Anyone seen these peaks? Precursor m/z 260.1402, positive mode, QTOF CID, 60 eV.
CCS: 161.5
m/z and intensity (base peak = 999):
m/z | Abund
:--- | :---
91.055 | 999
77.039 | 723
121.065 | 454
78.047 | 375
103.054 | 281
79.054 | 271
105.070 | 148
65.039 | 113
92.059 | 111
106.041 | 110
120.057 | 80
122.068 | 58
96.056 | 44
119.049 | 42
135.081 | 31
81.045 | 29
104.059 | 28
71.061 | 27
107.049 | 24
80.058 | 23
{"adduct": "[M+H]+", "formula": "C14H17N3O2", "name": "3-(3-methoxyphenyl)-N-(1-methyl-1H-pyrazol-4-yl)propanamide", "smiles": "COc1cccc(CCC(=O)Nc2cnn(C)c2)c1"}
